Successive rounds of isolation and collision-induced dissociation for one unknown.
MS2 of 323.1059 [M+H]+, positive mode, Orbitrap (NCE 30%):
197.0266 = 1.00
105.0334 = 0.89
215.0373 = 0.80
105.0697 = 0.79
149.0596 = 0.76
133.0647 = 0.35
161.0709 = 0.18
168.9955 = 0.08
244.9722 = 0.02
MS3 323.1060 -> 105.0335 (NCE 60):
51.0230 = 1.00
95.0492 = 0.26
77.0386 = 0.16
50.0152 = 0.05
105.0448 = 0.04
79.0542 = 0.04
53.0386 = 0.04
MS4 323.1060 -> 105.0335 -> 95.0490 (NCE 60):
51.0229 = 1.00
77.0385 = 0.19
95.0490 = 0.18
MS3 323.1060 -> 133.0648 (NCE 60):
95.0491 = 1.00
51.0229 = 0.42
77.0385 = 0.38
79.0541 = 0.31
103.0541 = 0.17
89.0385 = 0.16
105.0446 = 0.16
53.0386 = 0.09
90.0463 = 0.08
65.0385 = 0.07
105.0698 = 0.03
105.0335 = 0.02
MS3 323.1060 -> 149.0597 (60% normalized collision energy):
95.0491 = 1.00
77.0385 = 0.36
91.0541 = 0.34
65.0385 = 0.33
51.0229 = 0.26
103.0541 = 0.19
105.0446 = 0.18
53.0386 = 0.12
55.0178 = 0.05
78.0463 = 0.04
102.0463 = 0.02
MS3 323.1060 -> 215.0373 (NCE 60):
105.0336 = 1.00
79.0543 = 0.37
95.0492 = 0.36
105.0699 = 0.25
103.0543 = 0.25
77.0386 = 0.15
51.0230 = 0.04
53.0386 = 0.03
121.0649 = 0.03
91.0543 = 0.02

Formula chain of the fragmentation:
C15H19N2O4S+ -(C8H14N2O3S)-> C7H5O+
C15H19N2O4S+ -(C6H10N2O3S)-> C9H9O+
Q: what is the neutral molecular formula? C15H18N2O4S. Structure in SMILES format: CC(C)c1cc(NS(=O)(=O)c2cccc3c2OCCC3)no1.
